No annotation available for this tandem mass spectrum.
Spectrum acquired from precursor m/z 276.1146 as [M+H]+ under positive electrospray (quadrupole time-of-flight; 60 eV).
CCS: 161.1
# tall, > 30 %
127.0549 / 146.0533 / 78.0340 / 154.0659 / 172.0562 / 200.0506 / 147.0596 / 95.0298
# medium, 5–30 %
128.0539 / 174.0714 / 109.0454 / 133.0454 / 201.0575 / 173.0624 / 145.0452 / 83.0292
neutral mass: 275.1070
precursor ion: C14H15FN3O2+
formula: C14H14FN3O2
groups: urea, benzene ring, pyridine, aryl fluoride
smiles: CNC(=O)NCc1cccnc1Oc1cccc(F)c1
